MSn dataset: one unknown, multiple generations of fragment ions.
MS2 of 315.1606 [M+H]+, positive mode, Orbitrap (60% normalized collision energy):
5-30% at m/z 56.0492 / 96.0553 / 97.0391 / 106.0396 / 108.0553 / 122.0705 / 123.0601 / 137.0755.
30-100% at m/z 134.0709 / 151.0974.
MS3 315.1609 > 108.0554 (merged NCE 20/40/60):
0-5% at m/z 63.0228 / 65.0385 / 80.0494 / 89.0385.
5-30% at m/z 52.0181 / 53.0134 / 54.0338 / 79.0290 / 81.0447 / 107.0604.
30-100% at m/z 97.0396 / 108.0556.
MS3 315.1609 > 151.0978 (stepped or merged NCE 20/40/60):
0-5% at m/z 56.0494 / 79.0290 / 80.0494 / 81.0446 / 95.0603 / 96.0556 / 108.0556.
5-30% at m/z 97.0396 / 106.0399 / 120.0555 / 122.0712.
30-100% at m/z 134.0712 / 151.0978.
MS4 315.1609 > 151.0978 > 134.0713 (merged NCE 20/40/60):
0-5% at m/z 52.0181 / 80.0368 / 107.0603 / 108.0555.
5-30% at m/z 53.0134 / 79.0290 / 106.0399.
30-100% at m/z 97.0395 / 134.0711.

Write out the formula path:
C17H20FN4O+ -(C12H14FNO)-> C5H6N3+
C17H20FN4O+ -(C10H9FO)-> C7H11N4+ -(H3N)-> C7H8N3+
Q: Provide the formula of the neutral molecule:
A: C17H19FN4O
Q: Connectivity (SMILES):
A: Cc1ccc(CCC(=O)N2CC(Nc3ncccn3)C2)cc1F
